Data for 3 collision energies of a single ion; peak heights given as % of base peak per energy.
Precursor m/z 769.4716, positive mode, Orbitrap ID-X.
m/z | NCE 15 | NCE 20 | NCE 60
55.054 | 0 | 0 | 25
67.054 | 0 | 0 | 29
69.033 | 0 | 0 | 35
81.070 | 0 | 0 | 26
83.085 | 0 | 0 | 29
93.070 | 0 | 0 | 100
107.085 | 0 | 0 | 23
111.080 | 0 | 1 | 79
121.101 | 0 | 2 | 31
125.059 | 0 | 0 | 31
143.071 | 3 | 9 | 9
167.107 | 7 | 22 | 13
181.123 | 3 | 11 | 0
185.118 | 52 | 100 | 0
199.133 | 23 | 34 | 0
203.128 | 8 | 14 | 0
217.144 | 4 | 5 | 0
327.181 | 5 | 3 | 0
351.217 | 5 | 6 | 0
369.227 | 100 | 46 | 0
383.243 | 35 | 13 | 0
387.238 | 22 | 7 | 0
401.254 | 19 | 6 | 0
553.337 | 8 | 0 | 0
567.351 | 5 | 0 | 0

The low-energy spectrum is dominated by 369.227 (C20H33O6+), the high-energy spectrum by 93.070 (C7H9+).
ADDUCT	[M+H]+
FRAGMENTS	401.254 C21H37O7+; 387.238 C20H35O7+; 383.243 C21H35O6+; 369.227 C20H33O6+; 203.128 C10H19O4+; 199.133 C11H19O3+; 185.118 C10H17O3+; 181.123 C11H17O2+
FORMULA	C41H68O13
SMILES	CCC(O)CC1CCC(C(C)C(=O)OC(C)CC2CCC(C(C)C(=O)OC(C)CC3CCC(C(C)C(=O)OC(C)CC4CCC(C(C)C(=O)O)O4)O3)O2)O1
